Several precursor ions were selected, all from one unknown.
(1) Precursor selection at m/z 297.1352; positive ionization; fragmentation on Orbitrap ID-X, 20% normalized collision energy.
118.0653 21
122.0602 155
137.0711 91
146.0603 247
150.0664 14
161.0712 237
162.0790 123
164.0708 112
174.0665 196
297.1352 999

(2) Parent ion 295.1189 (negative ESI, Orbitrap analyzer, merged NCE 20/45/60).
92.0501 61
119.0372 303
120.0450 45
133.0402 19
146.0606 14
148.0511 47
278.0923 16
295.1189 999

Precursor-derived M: 296.1279 from 297.1352 as [M+H]+; 296.1262 from 295.1189 as [M-H]-.
{"formula": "C16H16N4O2", "fragments": "from the [M+H]+ precursor, 174.0665 C9H8N3O+, 162.0790 C9H10N2O+, 161.0712 C9H9N2O+, 146.0603 C9H8NO+, 122.0602 C7H8NO+", "smiles": "Oc1cc(N)c(N=Nc2ccc3c(c2)CCC(=O)N3)cc1C"}
